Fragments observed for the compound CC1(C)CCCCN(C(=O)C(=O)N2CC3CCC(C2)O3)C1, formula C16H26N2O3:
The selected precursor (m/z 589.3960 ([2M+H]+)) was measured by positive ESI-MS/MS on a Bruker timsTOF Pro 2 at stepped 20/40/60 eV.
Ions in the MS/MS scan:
strong (>30%): 295.202 [C16H27N2O3+]
medium (5-30%): 79.054 [C6H7+] 91.055 [C7H7+] 154.123 [C9H16NO+]
weak (<5%): 96.080 [C6H10N+] 140.071 [C7H10NO2+]
